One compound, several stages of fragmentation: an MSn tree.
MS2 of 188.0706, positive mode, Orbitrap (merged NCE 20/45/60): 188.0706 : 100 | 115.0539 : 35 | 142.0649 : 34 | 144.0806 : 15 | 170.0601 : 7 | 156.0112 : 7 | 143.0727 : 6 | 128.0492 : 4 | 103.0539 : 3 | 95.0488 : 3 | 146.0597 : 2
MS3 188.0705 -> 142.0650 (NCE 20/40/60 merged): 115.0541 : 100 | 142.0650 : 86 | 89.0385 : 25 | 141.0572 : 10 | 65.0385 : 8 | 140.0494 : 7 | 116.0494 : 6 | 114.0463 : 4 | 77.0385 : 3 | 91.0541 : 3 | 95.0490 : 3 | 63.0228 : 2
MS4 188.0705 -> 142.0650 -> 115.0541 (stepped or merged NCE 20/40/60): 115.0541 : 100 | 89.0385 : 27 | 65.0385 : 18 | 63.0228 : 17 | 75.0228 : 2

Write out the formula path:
C11H10NO2+ -(CH2O2)-> C10H8N+ -(CHN)-> C9H7+
{"adduct": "[M+H]+", "formula": "C11H9NO2", "smiles": "Cc1nc2ccccc2cc1C(=O)O", "name": "2-Methylquinoline-3-carboxylic acid"}
